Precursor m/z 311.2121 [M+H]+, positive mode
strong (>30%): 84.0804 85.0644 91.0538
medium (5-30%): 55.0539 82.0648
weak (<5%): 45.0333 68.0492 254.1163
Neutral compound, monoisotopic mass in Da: 310.2045
Possible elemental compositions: C12H28ClFN6 (+0.1 ppm), C20H26N2O (+1.0 ppm), C17H27FN2O2 (-2.7 ppm); 8 CHNOPSFCl formulas within 5 ppm
Identify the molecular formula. C20H26N2O
Give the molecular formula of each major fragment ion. 91.0538 C7H7+, 85.0644 C5H9O+, 84.0804 C5H10N+, 82.0648 C5H8N+, 55.0539 C4H7+, 45.0333 C2H5O+
Structural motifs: methoxy; secondary amine; tertiary amine; benzene ring; piperidine
Proposed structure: COC1CNCCC1N(Cc1ccccc1)Cc1ccccc1
Which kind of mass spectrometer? Orbitrap ID-X
Which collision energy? 60% (normalized)
